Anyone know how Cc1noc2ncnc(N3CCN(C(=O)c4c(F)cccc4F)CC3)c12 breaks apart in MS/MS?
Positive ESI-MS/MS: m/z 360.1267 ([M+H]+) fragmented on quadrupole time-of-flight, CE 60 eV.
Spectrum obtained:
187.0616 2
177.0777 4
163.0628 3
141.0153 100
118.0402 4
113.0204 38
107.0608 4
Ion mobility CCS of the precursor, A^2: 178.4
